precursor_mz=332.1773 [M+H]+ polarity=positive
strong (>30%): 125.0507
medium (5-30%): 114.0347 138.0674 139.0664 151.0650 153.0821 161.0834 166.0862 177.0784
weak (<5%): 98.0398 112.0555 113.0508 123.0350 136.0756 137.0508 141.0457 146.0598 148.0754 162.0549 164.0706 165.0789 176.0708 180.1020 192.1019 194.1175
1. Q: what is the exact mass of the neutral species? 331.1696
2. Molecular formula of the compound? C18H22FN3O2
3. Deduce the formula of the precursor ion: C18H23FN3O2+
4. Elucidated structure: COc1cc(OC)cc(N2CCCN(c3cccc(F)n3)CC2)c1
5. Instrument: Orbitrap ID-X
6. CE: NCE 60
